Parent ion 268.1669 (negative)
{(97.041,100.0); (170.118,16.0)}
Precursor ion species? [M-H]-. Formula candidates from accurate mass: C13H23N3O3 (+0.9 ppm), C11H25F2N3S (+1.7 ppm), C13H26ClF2N (+7.4 ppm), C13H23F4N (-9.2 ppm); 9 CHNOPSFCl formulas within 10 ppm. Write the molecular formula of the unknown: C13H23N3O3. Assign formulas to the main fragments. 170.118 C9H16NO2-, 97.041 C4H5N2O-. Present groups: alcohol; urea. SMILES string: CCCC(O)(CCC)CNC(=O)Nc1cc(C)no1. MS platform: Bruker timsTOF Pro 2. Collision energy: 20/40/60 eV combined. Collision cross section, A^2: 170.9.
